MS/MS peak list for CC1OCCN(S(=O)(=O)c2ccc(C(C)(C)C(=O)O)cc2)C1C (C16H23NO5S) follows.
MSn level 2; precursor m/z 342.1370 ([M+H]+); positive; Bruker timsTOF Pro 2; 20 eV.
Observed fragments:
dominant, over 30% at m/z 270.0800 [C12H16NO4S+]; 342.1374 [C16H24NO5S+].
intermediate, 5 to 30% at m/z 98.0972 [C6H12N+]; 114.0922 [C6H12NO+]; 115.0997 [C6H13NO+]; 130.0873; 191.0816; 227.0377 [C10H11O4S+]; 272.0773; 288.0899 [C12H18NO5S+]; 296.1309 [C15H22NO3S+].
minor, up to 5% at m/z 163.0769 [C10H11O2+].
Ion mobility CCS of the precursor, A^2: 177.4
